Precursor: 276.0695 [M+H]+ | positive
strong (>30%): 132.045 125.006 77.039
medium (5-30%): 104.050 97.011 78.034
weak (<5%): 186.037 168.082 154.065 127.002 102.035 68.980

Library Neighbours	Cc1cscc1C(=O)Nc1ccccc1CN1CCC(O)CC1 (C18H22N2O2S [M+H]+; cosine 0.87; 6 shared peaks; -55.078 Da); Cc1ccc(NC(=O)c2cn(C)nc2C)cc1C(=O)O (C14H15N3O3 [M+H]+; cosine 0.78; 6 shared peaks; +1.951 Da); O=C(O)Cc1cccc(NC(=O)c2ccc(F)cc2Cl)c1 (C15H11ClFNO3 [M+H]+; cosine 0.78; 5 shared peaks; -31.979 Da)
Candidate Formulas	C14H13NO3S (+2.2 ppm), C9H8F3N5O2 (-2.9 ppm), C15H6FN5 (+5.5 ppm), C8H15F2NO5S (-6.1 ppm), C7H16ClFN3O3P (+7.4 ppm); 32 CHNOPSFCl formulas within 10 ppm
Formula	C14H13NO3S
Diagnostic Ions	77.039 = phenyl
Smiles	c1ccc(CC(=O)O)cc1NC(=O)c1ccc(C)s1
Instrument	Bruker timsTOF Pro 2
Collision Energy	60 eV
Ccs	160.3
